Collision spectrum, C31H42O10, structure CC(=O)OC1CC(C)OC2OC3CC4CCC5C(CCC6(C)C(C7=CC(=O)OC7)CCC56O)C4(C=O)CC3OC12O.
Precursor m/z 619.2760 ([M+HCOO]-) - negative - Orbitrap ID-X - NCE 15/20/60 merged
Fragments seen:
above 30% of base peak at m/z 169.050 [C8H9O4-].
5-30% at m/z 97.029 [C5H5O2-]; 127.040 [C6H7O3-].
below 5% at m/z 71.050 [C4H7O-]; 99.045 [C5H7O2-]; 109.029 [C6H5O2-]; 403.212 [C23H31O6-].
